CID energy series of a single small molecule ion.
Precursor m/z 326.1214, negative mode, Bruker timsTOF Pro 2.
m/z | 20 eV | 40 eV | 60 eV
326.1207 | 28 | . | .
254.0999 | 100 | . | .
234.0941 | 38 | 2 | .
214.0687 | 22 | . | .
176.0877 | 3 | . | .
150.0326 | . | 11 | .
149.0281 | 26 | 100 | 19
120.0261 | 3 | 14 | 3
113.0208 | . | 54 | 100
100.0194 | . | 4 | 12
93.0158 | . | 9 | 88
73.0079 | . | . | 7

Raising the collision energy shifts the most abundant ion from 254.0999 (C13H14F2NO2-) to 113.0208 (C6H3F2-).
Q: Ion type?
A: [M-H]-
Q: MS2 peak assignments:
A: 254.0999 C13H14F2NO2-; 234.0941 C13H13FNO2-; 214.0687 C10H10F2NO2-; 149.0281 C8H4FNO-; 113.0208 C6H3F2-
Q: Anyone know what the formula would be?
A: C16H19F2NO4
Q: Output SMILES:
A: O=C(O)CCN(Cc1cccc(F)c1F)C(=O)C1CCCOC1
